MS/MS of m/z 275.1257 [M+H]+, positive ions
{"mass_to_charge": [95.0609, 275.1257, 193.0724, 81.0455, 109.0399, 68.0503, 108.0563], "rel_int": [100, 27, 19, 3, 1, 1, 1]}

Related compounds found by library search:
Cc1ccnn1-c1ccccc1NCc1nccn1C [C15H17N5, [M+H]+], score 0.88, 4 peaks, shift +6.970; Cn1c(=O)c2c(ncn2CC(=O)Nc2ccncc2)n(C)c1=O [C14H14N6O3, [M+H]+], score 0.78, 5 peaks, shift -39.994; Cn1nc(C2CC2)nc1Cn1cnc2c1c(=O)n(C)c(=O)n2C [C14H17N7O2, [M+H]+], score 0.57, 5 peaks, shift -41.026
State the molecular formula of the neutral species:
C12H14N6O2
Peak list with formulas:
193.0724 C8H9N4O2+, 95.0609 C5H7N2+
RDBE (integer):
9
What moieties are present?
imidazole, pyrazole, pyrimidine
SMILES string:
Cn1nccc1Cn1cnc2c1c(=O)n(C)c(=O)n2C
Instrument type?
Bruker timsTOF Pro 2
CE:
20/40/60 eV combined
Collision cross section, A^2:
164.3
